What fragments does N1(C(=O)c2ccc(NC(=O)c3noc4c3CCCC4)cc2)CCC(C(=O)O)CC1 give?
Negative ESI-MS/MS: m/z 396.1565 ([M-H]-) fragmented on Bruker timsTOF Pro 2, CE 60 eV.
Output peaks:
- strong, over 30%: 118.0300 [C7H4NO-]	122.0618 [C7H8NO-]
- medium, 5 to 30%: 66.0356 [C4H4N-]	92.0511 [C6H6N-]	120.0457 [C7H6NO-]	201.1031 [C12H13N2O-]
- weak, up to 5%: 94.0293 [C5H4NO-]
Ion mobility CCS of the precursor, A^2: 218.5
